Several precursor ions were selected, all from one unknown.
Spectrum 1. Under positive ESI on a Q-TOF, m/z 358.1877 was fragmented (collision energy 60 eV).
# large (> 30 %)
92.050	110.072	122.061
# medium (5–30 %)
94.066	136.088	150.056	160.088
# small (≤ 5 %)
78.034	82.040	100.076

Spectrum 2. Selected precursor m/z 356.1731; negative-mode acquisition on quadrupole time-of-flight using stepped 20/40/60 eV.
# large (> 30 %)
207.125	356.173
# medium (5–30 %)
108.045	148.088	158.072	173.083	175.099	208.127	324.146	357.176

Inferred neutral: 357.1804 from 358.1877 as [M+H]+; 357.1804 from 356.1731 as [M-H]-
formula: C18H23N5O3
fragments: from the [M-H]- precursor, 324.146 C17H18N5O2-, 207.125 C10H15N4O-, 175.099 C9H11N4-, 148.088 C8H10N3-, 108.045 C6H6NO-
smiles: COC1CC(c2nc(C3CC3)n[nH]2)N(C(=O)Cn2cccc(C)c2=O)C1
